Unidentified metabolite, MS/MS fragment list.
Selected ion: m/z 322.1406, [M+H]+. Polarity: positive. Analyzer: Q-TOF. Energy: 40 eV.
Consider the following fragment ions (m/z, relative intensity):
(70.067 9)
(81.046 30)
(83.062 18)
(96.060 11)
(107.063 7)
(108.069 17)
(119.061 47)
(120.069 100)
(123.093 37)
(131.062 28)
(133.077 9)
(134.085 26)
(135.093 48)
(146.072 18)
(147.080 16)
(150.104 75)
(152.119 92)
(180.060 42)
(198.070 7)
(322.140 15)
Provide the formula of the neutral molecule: C13H21F2N3O2S. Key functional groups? sulfonamide, piperidine, pyrazole. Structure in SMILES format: CC(CC(F)F)CS(=O)(=O)N1CCCC(c2ccn[nH]2)C1.
